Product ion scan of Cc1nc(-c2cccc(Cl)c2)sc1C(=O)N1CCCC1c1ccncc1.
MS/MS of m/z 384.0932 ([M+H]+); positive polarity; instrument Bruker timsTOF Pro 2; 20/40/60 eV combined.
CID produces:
# low [0-5%]
80.050 [C5H6N+] 166.972
# mid [5-30%]
147.092 [C9H11N2+] 207.999 [C10H7ClNS+]
# high [30-100%]
235.994 [C11H7ClNOS+] 384.095 [C20H19ClN3OS+]
CCS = 203.0
